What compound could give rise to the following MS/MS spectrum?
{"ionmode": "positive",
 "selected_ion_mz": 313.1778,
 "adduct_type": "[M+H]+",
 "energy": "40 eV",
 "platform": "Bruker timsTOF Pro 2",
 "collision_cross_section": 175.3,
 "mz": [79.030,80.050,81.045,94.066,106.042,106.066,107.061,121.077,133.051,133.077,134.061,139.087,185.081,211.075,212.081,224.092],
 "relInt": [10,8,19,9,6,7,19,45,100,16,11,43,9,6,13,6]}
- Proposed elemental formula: C16H20N6O
- Assigned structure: CC(C)n1cc(C2CN(c3nccnc3C#N)CC2CO)cn1
